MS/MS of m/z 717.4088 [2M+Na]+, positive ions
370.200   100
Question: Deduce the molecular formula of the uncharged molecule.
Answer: C20H29NO4
Question: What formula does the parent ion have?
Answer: C40H58N2NaO8+
Question: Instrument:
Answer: Bruker timsTOF Pro 2
Question: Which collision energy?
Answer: 40 eV
Question: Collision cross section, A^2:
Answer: 272.6
